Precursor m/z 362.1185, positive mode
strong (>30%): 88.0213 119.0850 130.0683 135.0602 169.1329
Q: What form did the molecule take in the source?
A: [M+Na]+
Q: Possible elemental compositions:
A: C12H17N7O5 (+0.5 ppm), C13H21N7S2 (-2.1 ppm), C17H22FNO3S (-3.4 ppm), C11H21F4NO6 (-3.6 ppm), C11H22ClN5O5 (-4.9 ppm); 26 CHNOPSFCl formulas within 5 ppm
Q: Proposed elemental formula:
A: C17H22FNO3S
Q: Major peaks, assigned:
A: 135.0602 C9H8F+, 130.0683 C6H12NS+, 119.0850 C9H11+
Q: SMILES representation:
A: CC(=O)OC(C)(C)C(=O)N1CCSC(c2ccccc2F)CC1
Q: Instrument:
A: Orbitrap ID-X
Q: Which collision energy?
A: NCE 45%
